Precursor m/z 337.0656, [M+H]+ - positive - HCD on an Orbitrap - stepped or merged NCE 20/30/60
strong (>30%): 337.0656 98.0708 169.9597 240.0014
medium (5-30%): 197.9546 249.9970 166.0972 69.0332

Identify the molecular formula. C14H17BrN4O
Best-matching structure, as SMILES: Cc1nc(C)n(CC(C)C(=O)Nc2ccc(Br)cc2)n1
Annotated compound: N-(4-bromophenyl)-3-(3,5-dimethyl-1H-1,2,4-triazol-1-yl)-2-methylpropanamide
